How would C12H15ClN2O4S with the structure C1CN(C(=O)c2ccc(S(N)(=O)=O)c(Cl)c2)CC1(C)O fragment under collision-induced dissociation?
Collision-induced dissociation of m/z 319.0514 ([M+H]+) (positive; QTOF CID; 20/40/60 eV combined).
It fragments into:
217.9688: 100 [C7H5ClNO3S+], 154.9912: 30, 301.0417: 29 [C12H14ClN2O3S+], 108.9846: 20 [C6H2Cl+], 154.0059: 16 [C7H5ClNO+], 99.0003: 13, 319.0523: 11 [C12H16ClN2O4S+], 126.9951: 7
CCS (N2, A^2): 175.3
